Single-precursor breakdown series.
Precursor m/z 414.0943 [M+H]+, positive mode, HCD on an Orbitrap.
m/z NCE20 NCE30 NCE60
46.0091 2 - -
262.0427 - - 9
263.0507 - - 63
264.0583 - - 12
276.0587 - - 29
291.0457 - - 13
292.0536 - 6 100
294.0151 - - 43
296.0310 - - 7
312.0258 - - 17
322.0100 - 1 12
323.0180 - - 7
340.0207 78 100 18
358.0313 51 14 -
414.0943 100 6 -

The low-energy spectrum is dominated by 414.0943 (C20H20N3O3S2+), the high-energy spectrum by 292.0536 (C16H10N3OS+).
FORMULA: C20H19N3O3S2
NAME: 4-(benzo[d]thiazol-5-ylamino)-6-(tert-butylsulfonyl)quinolin-7-ol
SMILES: CC(C)(C)S(=O)(=O)c1cc2c(Nc3ccc4scnc4c3)ccnc2cc1O
